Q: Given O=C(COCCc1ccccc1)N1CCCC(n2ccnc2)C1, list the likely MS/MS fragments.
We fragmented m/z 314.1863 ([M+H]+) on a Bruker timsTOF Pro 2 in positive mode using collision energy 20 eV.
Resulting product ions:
84.081 (4), 98.097 (5), 105.070 (30), 218.154 (14), 246.149 (45), 314.187 (100)
Ion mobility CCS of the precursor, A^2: 168.0
